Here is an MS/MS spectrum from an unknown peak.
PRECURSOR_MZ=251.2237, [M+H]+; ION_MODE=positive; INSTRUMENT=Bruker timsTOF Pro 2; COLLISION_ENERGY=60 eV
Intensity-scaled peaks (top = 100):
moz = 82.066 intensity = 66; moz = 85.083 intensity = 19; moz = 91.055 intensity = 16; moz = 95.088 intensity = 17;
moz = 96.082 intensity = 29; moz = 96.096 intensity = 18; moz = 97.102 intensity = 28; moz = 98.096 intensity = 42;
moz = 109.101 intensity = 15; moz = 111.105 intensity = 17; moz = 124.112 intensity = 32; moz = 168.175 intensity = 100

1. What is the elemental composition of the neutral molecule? C14H26N4
2. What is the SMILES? C(C)C1(CC)CCCN(Cc2ncnn2C)CC1
3. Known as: 4,4-diethyl-1-[(1-methyl-1H-1,2,4-triazol-5-yl)methyl]azepane
